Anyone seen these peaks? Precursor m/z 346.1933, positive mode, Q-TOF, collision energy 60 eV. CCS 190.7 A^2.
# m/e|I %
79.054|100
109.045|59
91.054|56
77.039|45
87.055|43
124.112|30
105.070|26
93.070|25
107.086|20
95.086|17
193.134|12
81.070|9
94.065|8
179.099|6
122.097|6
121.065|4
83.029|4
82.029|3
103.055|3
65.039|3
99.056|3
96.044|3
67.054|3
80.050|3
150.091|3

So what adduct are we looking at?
[M+H]+
What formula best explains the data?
C19H24FN3O2
For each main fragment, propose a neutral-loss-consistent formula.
124.112 C8H14N+; 109.045 C7H6F+; 105.070 C8H9+; 93.070 C7H9+; 91.054 C7H7+; 87.055 C3H7N2O+; 79.054 C6H7+; 77.039 C6H5+
Is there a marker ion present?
109.045 = fluorobenzyl, 91.054 = benzyl/tropylium, 77.039 = phenyl
Annotated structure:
O=C(Cc1cccc(F)c1)NCCNC(=O)N1CC2CC=CCC2C1
